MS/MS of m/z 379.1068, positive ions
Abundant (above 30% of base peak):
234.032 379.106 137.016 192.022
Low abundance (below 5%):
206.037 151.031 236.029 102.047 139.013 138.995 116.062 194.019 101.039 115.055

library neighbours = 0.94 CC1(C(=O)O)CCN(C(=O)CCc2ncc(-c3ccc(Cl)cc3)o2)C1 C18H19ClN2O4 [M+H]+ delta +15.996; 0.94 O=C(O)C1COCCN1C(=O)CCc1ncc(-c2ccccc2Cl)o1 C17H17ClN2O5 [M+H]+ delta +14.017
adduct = [M+H]+
neutral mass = 378.0982
candidate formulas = C18H19ClN2O5 (+3.4 ppm), C14H23ClF3O4P (+5.5 ppm), C12H26O9S2 (-6.1 ppm); 156 CHNOPSFCl formulas within 10 ppm
formula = C18H19ClN2O5
smiles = O=C(O)CC1CN(C(=O)CCc2ncc(-c3ccccc3Cl)o2)CCO1
instrument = Bruker timsTOF Pro 2
collision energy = 20/40/60 eV combined
ccs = 191.3
